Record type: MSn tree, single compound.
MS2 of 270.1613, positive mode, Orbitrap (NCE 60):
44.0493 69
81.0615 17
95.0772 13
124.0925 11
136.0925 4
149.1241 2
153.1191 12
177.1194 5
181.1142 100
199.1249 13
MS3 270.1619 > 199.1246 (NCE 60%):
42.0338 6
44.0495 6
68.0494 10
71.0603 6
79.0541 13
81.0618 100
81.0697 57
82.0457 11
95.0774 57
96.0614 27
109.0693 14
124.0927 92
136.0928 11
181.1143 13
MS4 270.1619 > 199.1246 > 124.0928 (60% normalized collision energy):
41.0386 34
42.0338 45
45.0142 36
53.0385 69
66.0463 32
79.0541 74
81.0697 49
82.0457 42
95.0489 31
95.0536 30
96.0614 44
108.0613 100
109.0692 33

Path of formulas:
C11H21BN3O4+ -(C3H5NO)-> C8H16BN2O3+ -(C2H5NO2)-> C6H11BNO+
{"adduct": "[M+H-H2O]+", "formula": "C11H22BN3O5", "smiles": "CC(N)C(=O)N1CC(CCCB(O)O)C(N)(C(=O)O)C1", "name": "Numidargistat"}
